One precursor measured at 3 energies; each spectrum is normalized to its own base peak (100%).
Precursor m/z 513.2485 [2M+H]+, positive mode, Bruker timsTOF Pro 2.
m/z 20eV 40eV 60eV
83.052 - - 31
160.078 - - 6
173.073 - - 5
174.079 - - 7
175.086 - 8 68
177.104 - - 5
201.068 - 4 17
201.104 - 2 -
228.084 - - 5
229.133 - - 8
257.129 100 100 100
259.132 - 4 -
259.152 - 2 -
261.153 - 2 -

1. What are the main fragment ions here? 257.129 C15H17N2O2+, 201.068 C11H9N2O2+, 83.052 C5H7O+
2. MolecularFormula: C15H16N2O2
3. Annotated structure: CC1CC1C(=O)Nc1cccc2c(=O)n(C)ccc12
